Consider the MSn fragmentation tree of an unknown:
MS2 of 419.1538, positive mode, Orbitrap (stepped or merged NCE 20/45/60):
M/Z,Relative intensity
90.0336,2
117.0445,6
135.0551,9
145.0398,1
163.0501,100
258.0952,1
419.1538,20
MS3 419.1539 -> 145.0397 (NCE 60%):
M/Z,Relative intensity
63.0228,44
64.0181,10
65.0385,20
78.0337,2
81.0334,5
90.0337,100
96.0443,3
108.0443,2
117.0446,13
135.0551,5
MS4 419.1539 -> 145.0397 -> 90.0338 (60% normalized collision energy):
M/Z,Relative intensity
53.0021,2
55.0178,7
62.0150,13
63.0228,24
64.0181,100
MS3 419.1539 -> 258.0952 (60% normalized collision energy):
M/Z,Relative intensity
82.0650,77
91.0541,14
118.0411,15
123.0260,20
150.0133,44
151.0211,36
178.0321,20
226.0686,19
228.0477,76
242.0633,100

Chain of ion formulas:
C23H23N4O2S+ -(C15H18N2OS)-> C8H5N2O+ -(C2HNO)-> C6H4N+
C23H23N4O2S+ -(C8H7N3O)-> C15H16NOS+
Question: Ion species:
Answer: [M+H]+
Question: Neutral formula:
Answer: C23H22N4O2S
Question: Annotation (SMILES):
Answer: COc1ccccc1-c1csc(C2CCN(C(=O)c3cn4ccccc4n3)CC2)n1
